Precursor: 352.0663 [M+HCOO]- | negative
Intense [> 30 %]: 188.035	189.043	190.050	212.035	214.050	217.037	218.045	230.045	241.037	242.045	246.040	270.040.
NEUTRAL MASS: 307.0692
FORMULA: C14H13NO7
FRAGMENTS: 246.040 C12H8NO5-; 242.045 C13H8NO4-; 218.045 C11H8NO4-; 190.050 C10H8NO3-; 188.035 C10H6NO3-
CLASS: Organoheterocyclic compounds > Quinolines and derivatives > Benzoquinolines
NP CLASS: Alkaloids; Tyrosine alkaloids
SMILES: O=C1NC2C(=CC(O)C(O)C2O)c2cc3c(c(O)c21)OCO3
NAME: Narciclasine
REPORTED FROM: Hymenocallis littoralis, Lycoris sanguinea, Lycoris radiata and others
INSTRUMENT: Orbitrap ID-X
COLLISION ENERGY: 60% (normalized)
